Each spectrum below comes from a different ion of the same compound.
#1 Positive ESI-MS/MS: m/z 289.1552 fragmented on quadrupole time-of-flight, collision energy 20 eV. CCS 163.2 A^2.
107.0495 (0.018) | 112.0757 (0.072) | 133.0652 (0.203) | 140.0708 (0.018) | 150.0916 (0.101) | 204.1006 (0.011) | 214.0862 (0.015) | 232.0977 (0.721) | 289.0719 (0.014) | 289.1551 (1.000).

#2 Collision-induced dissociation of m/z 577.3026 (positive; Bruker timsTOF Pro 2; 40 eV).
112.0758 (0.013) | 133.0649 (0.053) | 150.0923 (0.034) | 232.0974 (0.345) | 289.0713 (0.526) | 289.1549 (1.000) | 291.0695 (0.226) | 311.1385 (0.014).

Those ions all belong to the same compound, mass 288.1479 from 289.1552 as [M+H]+; 288.1477 from 577.3026 as [2M+H]+.
From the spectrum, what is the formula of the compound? C16H20N2O3. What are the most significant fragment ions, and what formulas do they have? from the [M+H]+ precursor, 232.0977 C13H14NO3+; 150.0916 C9H12NO+; 133.0652 C9H9O+; 112.0757 C6H10NO+. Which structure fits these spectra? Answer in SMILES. N1(CC)CC(C(=O)NC2COc3ccccc3C2)CC1=O.
